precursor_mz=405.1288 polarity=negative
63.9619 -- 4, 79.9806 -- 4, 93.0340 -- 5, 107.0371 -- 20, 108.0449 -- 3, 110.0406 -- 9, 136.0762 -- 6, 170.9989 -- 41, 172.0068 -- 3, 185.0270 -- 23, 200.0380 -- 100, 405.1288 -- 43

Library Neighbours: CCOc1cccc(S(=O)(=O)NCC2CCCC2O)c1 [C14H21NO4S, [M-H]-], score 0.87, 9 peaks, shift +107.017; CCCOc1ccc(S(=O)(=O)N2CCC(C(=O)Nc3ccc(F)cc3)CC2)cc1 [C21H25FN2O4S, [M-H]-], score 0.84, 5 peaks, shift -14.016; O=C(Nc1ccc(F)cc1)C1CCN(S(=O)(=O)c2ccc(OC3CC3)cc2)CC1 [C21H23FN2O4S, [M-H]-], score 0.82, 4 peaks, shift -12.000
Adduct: [M-H]-
Formula: C20H23FN2O4S
Smiles: CCOc1cccc(S(=O)(=O)N2CCC(C(=O)Nc3ccc(F)cc3)CC2)c1
Instrument: Orbitrap ID-X
Collision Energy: NCE 20/30/60 merged
